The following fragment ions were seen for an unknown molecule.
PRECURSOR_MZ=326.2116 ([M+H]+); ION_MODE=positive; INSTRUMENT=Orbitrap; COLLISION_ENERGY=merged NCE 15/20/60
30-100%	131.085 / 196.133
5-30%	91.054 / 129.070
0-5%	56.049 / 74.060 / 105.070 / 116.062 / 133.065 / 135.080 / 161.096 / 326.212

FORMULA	C21H27NO2
GROUPS	alcohol; secondary amine; benzene ring
SMILES	CCc1ccccc1OCC(O)CNC1CCCc2ccccc21
